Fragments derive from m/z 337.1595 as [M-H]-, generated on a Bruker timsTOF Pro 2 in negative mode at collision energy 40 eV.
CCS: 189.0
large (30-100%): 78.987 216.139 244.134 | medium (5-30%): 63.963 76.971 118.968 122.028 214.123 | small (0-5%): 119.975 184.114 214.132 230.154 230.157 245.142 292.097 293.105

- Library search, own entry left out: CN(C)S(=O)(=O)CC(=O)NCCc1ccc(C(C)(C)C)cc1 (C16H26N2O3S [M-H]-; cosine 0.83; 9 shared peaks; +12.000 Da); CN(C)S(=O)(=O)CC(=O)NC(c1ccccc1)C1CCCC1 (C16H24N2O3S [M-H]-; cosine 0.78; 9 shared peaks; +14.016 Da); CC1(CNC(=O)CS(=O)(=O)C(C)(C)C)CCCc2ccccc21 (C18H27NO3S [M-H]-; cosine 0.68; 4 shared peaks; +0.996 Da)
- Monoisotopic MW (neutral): 338.1664
- Formulas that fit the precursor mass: C17H26N2O3S (+1.1 ppm), C14H24F6O2 (-3.8 ppm), C13H28ClN4O2P (+8.7 ppm), C13H22N8OS (+9.0 ppm); 42 CHNOPSFCl formulas within 10 ppm
- Which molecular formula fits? C17H26N2O3S
- Candidate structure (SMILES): c1ccccc1C1CCC(CNC(=O)CS(=O)(=O)N(C)C)CC1
